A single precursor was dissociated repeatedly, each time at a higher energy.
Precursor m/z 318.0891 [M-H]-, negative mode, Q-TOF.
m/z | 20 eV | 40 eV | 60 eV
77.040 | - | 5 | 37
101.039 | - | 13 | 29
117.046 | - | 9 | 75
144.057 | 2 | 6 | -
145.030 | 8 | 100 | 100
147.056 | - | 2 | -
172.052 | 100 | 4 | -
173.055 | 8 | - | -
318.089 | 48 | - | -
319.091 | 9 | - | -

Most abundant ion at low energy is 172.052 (C9H6N3O-); at high energy it is 145.030 (C9H5O2-).
{"fragments": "172.052 C9H6N3O-; 145.030 C9H5O2-; 117.046 C7H5N2-; 101.039 C8H5-", "formula": "C18H13N3O3", "smiles": "O=C(NCc1nc2ccccc2[nH]1)c1cc(=O)c2ccccc2o1"}
